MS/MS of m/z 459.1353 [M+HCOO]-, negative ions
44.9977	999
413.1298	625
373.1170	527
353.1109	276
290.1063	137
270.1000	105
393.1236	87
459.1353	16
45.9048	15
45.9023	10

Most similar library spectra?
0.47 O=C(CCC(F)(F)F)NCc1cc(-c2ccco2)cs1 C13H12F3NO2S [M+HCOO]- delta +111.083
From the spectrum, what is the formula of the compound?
C17H20F6N2O3
PRECURSOR_FORMULA:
C18H21F6N2O5-
Neutral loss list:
CH2O2 (formic acid from the adduct) to 413.1298
From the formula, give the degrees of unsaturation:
6
Likely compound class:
Benzoic acids and derivatives
Which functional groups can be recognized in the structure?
amide; secondary amine; benzene ring; piperidine; trifluoromethyl
Deduced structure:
O=C(NCC1CCCCN1)c1cc(OCC(F)(F)F)ccc1OCC(F)(F)F
Chemical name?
flecainide
MS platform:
Orbitrap ID-X
Which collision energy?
NCE 15%
